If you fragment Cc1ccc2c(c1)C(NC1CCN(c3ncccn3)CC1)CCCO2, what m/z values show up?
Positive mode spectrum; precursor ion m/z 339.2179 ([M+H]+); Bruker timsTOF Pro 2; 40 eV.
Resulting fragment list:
LARGE, 30-100%: 105.070 / 161.097
MEDIUM, 5-30%: 121.066 / 133.066 / 133.102 / 146.073
SMALL, 0-5%: 108.056 / 143.087 / 222.125
